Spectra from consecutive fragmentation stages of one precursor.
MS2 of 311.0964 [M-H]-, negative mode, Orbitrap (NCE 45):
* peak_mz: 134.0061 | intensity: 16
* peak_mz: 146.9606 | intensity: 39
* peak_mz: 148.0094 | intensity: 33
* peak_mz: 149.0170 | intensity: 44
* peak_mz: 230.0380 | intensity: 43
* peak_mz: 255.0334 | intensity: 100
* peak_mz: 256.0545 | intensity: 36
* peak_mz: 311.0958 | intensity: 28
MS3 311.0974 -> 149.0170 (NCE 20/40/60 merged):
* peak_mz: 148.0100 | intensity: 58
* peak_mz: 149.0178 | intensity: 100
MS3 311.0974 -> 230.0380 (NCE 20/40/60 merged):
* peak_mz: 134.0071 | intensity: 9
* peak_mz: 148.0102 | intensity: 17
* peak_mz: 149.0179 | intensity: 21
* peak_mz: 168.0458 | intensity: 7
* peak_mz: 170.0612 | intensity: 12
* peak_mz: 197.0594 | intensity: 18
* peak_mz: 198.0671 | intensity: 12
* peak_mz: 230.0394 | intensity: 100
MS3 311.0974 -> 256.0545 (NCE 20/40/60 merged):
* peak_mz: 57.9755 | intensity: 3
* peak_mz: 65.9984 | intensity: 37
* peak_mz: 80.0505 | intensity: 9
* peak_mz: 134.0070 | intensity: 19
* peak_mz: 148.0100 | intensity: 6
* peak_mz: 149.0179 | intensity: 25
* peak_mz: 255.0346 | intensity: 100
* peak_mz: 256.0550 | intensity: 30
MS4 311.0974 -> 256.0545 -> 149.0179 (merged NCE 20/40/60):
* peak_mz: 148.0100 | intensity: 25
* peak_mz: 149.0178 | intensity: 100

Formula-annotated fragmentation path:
C16H15N4OS- -(C5H7N)-> C11H8N3OS-
C16H15N4OS- -(C3H5N)-> C13H10N3OS-
formula: C16H16N4OS
smiles: CC(=NC1CC1)c1c(C)[nH]n(-c2nc3ccccc3s2)c1=O
